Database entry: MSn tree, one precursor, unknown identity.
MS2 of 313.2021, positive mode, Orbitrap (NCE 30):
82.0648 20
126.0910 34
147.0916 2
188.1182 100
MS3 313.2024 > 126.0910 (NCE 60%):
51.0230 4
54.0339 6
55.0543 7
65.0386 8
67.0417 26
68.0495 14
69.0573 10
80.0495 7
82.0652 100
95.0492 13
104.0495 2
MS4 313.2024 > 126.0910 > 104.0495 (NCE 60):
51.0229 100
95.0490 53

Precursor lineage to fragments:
C18H25N4O+ -(C11H13N3)-> C7H12NO+ -(H6O)-> C7H6N+
How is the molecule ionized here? [M+H]+. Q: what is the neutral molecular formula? C18H24N4O. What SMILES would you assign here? Cc1cc(C)n(-c2ccccc2NC(=O)CCC2CCNC2)n1.
